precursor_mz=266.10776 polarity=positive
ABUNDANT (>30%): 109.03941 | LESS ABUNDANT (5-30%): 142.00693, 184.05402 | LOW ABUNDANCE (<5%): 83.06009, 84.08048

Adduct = [M+H]+
Neutral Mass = 265.0997
Candidate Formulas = C11H15N5OS (+2.8 ppm), C16H12FN3 (-3.9 ppm), C10H17ClFN3O2 (+4.3 ppm); 9 CHNOPSFCl formulas within 5 ppm
Formula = C11H15N5OS
Precursor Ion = C11H16N5OS+
Fragments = 184.05402 C7H10N3OS+; 142.00693 C4H4N3OS+; 109.03941 C5H5N2O+; 83.06009 C4H7N2+
Smiles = CC(C)Cc1nnc(NC(=O)c2ccnn2C)s1
Instrument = Orbitrap ID-X
Collision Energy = NCE 45
